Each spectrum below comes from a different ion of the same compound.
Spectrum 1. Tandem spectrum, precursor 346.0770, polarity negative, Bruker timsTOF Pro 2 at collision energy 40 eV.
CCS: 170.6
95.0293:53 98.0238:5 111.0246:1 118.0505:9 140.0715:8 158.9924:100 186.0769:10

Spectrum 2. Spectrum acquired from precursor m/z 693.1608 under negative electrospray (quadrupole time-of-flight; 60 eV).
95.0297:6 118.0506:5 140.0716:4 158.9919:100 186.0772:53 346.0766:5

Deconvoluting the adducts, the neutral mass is 347.0843 from 346.0770 as [M-H]-; 347.0840 from 693.1608 as [2M-H]-.
1. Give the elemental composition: C14H18FNO6S
2. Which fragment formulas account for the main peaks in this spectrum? from the [2M-H]- precursor, 346.0766 C14H17FNO6S-, 186.0772 C8H12NO4-, 158.9919 C6H4FO2S-, 118.0506 C4H8NO3-, 95.0297 C6H4F-
3. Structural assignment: O=S(=O)(c1ccc(F)cc1)C(C)CC(=O)NCC(C)(O)C(=O)O
